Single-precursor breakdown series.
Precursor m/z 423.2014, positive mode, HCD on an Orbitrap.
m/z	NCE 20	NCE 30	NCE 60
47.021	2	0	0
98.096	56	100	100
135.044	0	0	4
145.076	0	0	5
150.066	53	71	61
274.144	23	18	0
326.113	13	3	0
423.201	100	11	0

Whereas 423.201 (C23H27N4O4+) is the most intense fragment under gentle conditions, 98.096 (C6H12N+) prevails under harsh ones.
1. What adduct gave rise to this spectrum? [M+H]+
2. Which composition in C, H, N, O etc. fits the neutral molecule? C23H26N4O4
3. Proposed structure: Cc1cn2nc(OCC3CCN(C(=O)CC4COc5ccccc5O4)CC3)ccc2n1
